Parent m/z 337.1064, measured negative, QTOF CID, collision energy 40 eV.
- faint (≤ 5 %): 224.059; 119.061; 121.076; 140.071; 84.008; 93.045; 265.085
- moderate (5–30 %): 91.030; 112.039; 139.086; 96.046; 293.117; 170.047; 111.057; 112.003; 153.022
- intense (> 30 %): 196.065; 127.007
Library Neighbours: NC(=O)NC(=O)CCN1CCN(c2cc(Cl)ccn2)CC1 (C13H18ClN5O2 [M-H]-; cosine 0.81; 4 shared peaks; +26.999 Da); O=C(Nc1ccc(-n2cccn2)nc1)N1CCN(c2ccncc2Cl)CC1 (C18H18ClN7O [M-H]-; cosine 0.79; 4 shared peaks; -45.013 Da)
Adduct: [M-H]-
Neutral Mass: 338.1146
Formula: C15H19ClN4O3
Neutral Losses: CO2 (carbon dioxide) to 293.117
Smiles: O=C(O)C1CCC(C(=O)N2CCN(c3ncccc3Cl)CC2)N1
